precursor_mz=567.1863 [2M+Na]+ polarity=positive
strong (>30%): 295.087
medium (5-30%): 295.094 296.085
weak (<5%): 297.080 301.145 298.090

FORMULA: C15H16N2OS
PRECURSOR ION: C30H32N4NaO2S2+
INSTRUMENT: Bruker timsTOF Pro 2
COLLISION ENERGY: 20 eV
CCS: 243.6
